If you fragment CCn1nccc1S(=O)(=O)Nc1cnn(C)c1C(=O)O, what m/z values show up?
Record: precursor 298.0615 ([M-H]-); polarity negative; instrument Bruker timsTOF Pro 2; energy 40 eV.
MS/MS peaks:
254.0713|20 C9H12N5O2S-
239.0481|7
226.0398|16 C7H8N5O2S-
162.0788|3
159.0233|100 C5H7N2O2S-
129.9838|14
120.0435|2
95.0607|58 C5H7N2-
67.0294|27 C3H3N2-
